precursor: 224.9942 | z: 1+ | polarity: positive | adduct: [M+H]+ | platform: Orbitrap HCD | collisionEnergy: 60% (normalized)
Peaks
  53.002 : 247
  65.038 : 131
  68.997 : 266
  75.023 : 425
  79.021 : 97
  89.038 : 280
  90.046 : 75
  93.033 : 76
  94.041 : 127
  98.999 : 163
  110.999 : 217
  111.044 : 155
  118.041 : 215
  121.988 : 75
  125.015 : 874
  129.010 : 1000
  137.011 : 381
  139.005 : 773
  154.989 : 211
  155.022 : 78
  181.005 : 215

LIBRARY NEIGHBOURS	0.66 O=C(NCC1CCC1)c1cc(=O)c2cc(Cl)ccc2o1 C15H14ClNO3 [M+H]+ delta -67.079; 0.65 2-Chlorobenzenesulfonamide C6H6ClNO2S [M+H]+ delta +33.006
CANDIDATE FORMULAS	C5H6Cl2N4O2 (+0.6 ppm), C11H6ClFS (+2.9 ppm), C10H5ClO4 (-3.2 ppm); 8 CHNOPSFCl formulas within 5 ppm
FORMULA	C10H5ClO4
PRECURSOR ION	C10H6ClO4+
NEUTRAL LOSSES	CO2 (carbon dioxide) to 181.005
SMILES	O=C(O)c1cc(=O)c2ccc(Cl)cc2o1
